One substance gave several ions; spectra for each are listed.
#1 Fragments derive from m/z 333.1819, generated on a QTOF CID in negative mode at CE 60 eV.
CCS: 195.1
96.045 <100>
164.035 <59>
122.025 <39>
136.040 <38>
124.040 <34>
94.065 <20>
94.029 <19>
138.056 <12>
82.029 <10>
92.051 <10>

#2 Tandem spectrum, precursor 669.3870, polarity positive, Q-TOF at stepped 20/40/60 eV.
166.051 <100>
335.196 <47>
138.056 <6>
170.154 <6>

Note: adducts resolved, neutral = 334.1892 from 333.1819 as [M-H]-, 334.1899 from 669.3870 as [2M+H]+.
Which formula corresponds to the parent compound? C18H26N2O4. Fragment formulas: from the [M-H]- precursor, 164.035 C8H6NO3-; 136.040 C7H6NO2-; 124.040 C6H6NO2-; 122.025 C6H4NO2-; 96.045 C5H6NO-. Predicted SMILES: CCOC1CC(NC(=O)Cn2c(C)cc(O)cc2=O)C12CCCC2. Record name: N-{3-ethoxyspiro[3.4]octan-1-yl}-2-(4-hydroxy-6-methyl-2-oxo-1,2-dihydropyridin-1-yl)acetamide.
